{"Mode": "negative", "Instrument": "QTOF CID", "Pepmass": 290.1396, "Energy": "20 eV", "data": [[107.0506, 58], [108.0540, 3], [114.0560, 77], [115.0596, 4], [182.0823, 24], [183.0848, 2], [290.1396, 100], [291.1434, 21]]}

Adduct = [M-H]-
Neutral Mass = 291.1471
Formula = C16H21NO4
Fragments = 182.0823 C9H12NO3-, 114.0560 C5H8NO2-, 107.0506 C7H7O-
Smiles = Cc1ccccc1OCCCC(=O)N1CCC(C(=O)O)C1
